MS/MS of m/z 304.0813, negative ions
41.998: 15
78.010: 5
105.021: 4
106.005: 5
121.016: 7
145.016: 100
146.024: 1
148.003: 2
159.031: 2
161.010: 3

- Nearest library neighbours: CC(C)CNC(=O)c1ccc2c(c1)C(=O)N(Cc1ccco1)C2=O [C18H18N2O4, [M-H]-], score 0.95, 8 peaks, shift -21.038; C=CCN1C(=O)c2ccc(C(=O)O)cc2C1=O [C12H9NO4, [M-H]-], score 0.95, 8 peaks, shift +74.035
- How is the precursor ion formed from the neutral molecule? [M-H]-
- What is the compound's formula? C15H15NO6
- Write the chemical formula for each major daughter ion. 121.016 C6H3NO2-; 105.021 C6H3NO-; 41.998 CNO-
- Which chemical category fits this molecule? Amino acids, peptides, and analogues
- Structure, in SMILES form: CC(C)CC(C(=O)O)N1C(=O)c2ccc(C(=O)O)cc2C1=O
- Instrument: Orbitrap ID-X
- CE: NCE 60%
